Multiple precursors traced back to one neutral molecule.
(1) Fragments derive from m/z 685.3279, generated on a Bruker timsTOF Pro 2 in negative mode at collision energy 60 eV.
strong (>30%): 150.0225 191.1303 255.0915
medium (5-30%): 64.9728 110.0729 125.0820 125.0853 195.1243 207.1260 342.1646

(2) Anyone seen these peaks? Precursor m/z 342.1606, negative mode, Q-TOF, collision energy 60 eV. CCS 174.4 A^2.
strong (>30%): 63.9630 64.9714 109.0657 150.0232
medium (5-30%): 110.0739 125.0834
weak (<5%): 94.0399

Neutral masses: 343.1676 from 685.3279 as [2M-H]-, 343.1679 from 342.1606 as [M-H]-.
1. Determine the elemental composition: C14H25N5O3S
2. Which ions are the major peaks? from the [M-H]- precursor, 150.0232 C4H8NO3S-, 125.0834 C5H9N4-, 110.0739 C5H8N3-, 64.9714 HO2S-, 63.9630 O2S-
3. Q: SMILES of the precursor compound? CCc1nc(CN2CCCC(S(=O)(=O)N3CCOCC3)C2)n[nH]1
